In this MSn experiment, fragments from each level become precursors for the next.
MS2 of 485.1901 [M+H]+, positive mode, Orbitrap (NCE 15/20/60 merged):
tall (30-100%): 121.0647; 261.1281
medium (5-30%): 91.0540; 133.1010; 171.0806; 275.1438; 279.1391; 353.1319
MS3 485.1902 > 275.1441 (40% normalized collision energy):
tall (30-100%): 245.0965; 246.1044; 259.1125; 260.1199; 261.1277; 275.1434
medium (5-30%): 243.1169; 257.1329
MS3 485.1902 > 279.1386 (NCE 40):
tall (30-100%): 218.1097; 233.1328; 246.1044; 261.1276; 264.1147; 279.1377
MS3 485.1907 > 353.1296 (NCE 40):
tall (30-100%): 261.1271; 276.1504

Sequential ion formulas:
C25H32ClF2O5+ -(C8H12ClFO3)-> C17H20FO2+
C25H32ClF2O5+ -(C9H12ClFO2)-> C16H20FO3+
What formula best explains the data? C25H31ClF2O5. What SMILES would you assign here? CCC(=O)OC1(C(=O)CCl)C(C)CC2C3CC(F)C4=CC(=O)C=CC4(C)C3(F)C(O)CC21C. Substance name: Halobetasol propionate.
